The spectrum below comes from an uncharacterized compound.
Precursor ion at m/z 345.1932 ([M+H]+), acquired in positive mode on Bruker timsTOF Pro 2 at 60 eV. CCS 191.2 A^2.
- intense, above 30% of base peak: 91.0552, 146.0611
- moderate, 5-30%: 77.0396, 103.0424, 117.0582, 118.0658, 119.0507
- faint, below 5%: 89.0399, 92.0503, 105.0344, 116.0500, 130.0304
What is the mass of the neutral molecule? 344.1848
What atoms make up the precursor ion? C18H25N4O3+
Main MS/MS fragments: 146.0611 C9H8NO+, 119.0507 C8H7O+, 91.0552 C7H7+
Propose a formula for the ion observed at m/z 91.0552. C7H7+
Mass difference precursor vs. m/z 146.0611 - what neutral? C9H17N3O2
Which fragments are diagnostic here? 91.0552 = benzyl/tropylium; 77.0396 = phenyl
Assigned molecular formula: C18H24N4O3
Hydrogen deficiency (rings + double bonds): 9
Detected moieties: methoxy, tertiary amine, nitrile, urea, benzene ring, piperidine
Identify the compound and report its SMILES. COCCN1C(=O)NC2CN(Cc3ccc(OC)c(C#N)c3)CCC21
